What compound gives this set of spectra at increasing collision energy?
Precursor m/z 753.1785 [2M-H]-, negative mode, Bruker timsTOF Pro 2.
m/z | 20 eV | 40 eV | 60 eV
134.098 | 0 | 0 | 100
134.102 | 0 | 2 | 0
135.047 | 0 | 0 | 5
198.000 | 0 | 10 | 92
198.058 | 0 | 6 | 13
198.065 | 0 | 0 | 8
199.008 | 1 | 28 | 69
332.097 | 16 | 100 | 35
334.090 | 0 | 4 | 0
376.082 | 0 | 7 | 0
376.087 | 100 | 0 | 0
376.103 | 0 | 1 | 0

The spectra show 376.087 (C18H18NO6S-) as the strongest signal at low energy, with 134.098 (C9H12N-) taking its place at high energy.
1. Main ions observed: 376.087 C18H18NO6S-, 332.097 C17H18NO4S-, 199.008 C8H7O4S-, 134.098 C9H12N-
2. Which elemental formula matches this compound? C18H19NO6S
3. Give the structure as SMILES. C(=O)(O)c1cc(S(=O)(=O)N(C)c2ccc(C)cc2C)cc2c1OCCO2
4. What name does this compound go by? 7-[(2,4-dimethylphenyl)(methyl)sulfamoyl]-2,3-dihydro-1,4-benzodioxine-5-carboxylic acid
